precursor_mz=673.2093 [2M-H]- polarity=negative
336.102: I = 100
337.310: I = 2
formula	C17H20ClNO4
instrument	Bruker timsTOF Pro 2
collision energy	20 eV
ccs	242.9
